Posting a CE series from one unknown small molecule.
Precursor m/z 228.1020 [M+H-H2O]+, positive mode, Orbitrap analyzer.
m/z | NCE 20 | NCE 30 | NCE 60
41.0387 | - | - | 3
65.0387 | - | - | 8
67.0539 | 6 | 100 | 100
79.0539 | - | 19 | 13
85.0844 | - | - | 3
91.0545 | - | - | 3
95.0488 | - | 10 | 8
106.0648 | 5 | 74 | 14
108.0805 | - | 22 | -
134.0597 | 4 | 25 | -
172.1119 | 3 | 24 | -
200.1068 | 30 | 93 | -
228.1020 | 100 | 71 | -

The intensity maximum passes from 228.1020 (C14H14NO2+) at low energy to 67.0539 (C5H7+) at high energy.
{"fragments": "200.1068 C13H14NO+; 172.1119 C12H14N+; 134.0597 C8H8NO+; 108.0805 C7H10N+; 106.0648 C7H8N+; 79.0539 C6H7+; 67.0539 C5H7+", "formula": "C14H15NO3", "smiles": "Cc1ccc(NC(=O)C2CC=CC2)cc1C(=O)O"}
